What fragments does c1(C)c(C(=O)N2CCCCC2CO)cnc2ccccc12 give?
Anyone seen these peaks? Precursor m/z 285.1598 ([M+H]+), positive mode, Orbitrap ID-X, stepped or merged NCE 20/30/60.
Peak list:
s, over 30%:
115.054; 116.107 [C6H14NO+]; 142.065 [C10H8N+]; 170.060 [C11H8NO+]; 285.160 [C17H21N2O2+]
m, 5 to 30%:
98.096 [C6H12N+]; 144.081 [C10H10N+]; 172.076 [C11H10NO+]
w, up to 5%:
44.049 [C2H6N+]; 81.070 [C6H9+]
